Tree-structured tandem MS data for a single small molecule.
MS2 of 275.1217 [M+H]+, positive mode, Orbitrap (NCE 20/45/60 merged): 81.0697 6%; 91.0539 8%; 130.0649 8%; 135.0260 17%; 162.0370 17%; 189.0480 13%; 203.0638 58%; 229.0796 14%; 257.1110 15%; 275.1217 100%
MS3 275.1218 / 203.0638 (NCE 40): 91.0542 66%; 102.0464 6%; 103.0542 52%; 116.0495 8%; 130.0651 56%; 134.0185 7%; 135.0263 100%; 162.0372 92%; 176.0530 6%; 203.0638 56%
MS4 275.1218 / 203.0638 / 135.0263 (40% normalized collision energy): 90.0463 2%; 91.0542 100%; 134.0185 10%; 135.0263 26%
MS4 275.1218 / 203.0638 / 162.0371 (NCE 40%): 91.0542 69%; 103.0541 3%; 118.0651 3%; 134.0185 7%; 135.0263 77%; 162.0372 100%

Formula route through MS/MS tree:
C15H19N2OS+, minus C4H8O gives C11H11N2S+, minus C2H3N gives C9H8NS+
Q: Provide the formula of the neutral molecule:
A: C15H18N2OS
Q: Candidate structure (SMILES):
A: OC1CCCN(c2ncc(-c3ccccc3)s2)CC1
